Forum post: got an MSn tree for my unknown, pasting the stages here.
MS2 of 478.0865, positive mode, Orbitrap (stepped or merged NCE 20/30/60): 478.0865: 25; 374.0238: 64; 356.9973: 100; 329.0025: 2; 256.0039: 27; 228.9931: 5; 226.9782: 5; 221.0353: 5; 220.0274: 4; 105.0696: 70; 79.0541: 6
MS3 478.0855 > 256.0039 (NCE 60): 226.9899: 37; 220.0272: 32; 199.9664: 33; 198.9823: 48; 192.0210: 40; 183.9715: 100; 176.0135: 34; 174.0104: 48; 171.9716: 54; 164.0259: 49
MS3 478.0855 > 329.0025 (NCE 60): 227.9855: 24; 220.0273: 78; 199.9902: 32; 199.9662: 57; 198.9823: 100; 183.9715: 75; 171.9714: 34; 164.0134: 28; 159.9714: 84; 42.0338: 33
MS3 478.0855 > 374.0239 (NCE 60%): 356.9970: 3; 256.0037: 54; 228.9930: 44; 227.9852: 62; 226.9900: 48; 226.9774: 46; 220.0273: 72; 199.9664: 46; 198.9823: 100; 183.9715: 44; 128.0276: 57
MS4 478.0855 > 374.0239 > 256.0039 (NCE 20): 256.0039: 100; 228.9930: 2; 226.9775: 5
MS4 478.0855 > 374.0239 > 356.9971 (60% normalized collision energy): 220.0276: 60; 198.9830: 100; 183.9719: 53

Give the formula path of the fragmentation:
C21H22Cl2N5O2S+ -(C9H11NO)-> C12H11Cl2N4OS+
C21H22Cl2N5O2S+ -(C8H8)-> C13H14Cl2N5O2S+ -(H3N)-> C13H11Cl2N4O2S+
{"adduct": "[M+H]+", "formula": "C21H21Cl2N5O2S", "smiles": "CC(NC(=O)CSc1nnc(CC(=O)Nc2ccc(Cl)c(Cl)c2)n1C)c1ccccc1"}
